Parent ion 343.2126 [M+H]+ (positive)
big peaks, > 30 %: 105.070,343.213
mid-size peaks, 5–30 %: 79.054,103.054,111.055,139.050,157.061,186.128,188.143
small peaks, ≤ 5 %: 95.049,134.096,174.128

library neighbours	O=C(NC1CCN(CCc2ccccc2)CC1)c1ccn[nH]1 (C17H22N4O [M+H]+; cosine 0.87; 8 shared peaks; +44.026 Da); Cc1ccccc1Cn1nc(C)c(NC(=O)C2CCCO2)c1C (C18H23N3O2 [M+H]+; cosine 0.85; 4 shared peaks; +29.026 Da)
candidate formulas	C15H31FO7 (-0.2 ppm), C19H26N4O2 (-0.7 ppm), C16H27FN4O3 (-4.1 ppm); 17 CHNOPSFCl formulas within 5 ppm
formula	C19H26N4O2
fragments	105.070 C8H9+, 103.054 C8H7+, 79.054 C6H7+
smiles	CN1N=C(C(=O)NCC2CCN(CCc3ccccc3)C2)CCC1=O
instrument	Orbitrap ID-X
collision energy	merged NCE 20/45/60
